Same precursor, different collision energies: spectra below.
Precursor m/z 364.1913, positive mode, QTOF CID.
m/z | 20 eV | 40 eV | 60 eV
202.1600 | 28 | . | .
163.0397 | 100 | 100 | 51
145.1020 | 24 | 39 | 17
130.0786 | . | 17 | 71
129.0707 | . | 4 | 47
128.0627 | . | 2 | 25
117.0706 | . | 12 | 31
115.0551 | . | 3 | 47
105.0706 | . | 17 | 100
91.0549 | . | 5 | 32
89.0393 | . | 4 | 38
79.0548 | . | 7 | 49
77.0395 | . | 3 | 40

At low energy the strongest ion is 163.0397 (C9H7O3+), but at high energy 105.0706 (C8H9+) outgrows it.
{"adduct": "[M+H]+", "formula": "C23H25NO3", "smiles": "Cc1ccccc1C1CC(N(C(=O)c2ccc(CC(=O)O)cc2)C2CC2)C1", "name": "2-(4-{cyclopropyl[3-(2-methylphenyl)cyclobutyl]carbamoyl}phenyl)acetic acid"}
